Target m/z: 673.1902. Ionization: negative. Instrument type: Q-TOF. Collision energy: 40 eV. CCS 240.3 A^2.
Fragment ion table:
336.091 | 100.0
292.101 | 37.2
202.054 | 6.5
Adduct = [2M-H]-
Neutral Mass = 337.0984
Formula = C16H19NO5S
Precursor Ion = C32H37N2O10S2-
Groups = carboxylic acid; sulfonamide; benzene ring; pyrrolidine
Smiles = OC(=O)c1cc(S(=O)(=O)N2CC3C4CCC(O4)C3C2)ccc1C
Name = 2-methyl-5-{10-oxa-4-azatricyclo[5.2.1.0,2,6]decane-4-sulfonyl}benzoic acid
